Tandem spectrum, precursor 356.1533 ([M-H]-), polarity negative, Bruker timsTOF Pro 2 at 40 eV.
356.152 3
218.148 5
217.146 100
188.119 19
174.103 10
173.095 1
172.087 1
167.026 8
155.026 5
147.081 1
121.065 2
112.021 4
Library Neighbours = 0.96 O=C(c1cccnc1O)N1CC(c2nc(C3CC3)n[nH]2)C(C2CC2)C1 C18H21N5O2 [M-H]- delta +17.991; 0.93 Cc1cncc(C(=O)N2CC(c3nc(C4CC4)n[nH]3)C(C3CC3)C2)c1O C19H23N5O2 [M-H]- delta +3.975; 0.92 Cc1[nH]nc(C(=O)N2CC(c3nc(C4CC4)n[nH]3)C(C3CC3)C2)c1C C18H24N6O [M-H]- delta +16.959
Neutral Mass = 357.1601
Formula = C18H20FN5O2
Fragments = 217.146 C12H17N4-; 188.119 C11H14N3-; 174.103 C10H12N3-
Smiles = c1(C2CN(C(=O)c3cc(F)cnc3O)CC2C2CC2)nc(C2CC2)n[nH]1
